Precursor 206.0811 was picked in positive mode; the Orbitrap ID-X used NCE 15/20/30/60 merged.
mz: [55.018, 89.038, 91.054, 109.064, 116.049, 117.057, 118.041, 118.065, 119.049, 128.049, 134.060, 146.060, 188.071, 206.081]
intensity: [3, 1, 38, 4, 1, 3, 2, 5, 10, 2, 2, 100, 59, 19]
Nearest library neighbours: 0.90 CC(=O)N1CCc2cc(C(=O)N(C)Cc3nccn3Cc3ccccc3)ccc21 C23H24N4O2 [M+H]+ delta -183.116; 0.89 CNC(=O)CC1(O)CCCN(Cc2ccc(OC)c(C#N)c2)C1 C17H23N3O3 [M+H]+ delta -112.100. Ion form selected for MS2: [M+H]+. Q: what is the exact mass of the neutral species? 205.0739. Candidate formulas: C11H11NO3 (-0.3 ppm), C9H13F2NS (+0.7 ppm), C6H12ClN5O (+3.8 ppm), C5H12N5O2P (+4.7 ppm). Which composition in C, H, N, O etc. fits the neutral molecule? C11H11NO3. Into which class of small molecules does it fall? Isoindoles and derivatives. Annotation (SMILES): O=C(O)CCN1Cc2ccccc2C1=O.
